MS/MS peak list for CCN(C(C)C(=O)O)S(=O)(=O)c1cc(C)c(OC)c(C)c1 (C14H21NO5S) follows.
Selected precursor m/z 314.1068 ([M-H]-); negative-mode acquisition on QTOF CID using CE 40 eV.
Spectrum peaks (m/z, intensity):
strong (>30%): 120.058 135.082 136.054 184.020 199.045 212.039
medium (5-30%): 63.964 64.971 105.998 148.077 163.101 227.063 242.086
Ion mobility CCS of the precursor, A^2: 172.9
